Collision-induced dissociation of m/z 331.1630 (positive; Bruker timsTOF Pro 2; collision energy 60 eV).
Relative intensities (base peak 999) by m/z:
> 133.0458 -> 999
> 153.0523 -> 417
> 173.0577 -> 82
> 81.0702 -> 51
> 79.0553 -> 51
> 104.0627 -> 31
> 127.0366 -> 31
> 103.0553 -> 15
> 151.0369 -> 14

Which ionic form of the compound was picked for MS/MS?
[M+H]+
Suggest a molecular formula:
C16H21F3N2O2
SMILES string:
CC(NC(=O)NC1CCC(O)CC1)c1ccc(C(F)(F)F)cc1
Name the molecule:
3-[(1r,4r)-4-hydroxycyclohexyl]-1-[(1R)-1-[4-(trifluoromethyl)phenyl]ethyl]urea
